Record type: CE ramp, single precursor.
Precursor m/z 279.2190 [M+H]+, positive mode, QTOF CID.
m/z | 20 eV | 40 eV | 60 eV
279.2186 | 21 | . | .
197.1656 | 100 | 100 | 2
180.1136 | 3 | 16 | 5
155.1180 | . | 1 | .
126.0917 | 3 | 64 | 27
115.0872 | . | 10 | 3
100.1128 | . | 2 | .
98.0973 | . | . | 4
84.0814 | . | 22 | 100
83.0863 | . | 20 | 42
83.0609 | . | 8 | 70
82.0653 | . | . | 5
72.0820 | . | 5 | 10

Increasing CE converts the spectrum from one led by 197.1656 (C11H21N2O+) to one led by 84.0814 (C5H10N+).
formula: C15H26N4O
name: 2,2-dimethyl-N-[2-methyl-3-(2-methyl-1H-imidazol-1-yl)propyl]pyrrolidine-1-carboxamide
smiles: Cc1nccn1CC(C)CNC(=O)N1CCCC1(C)C
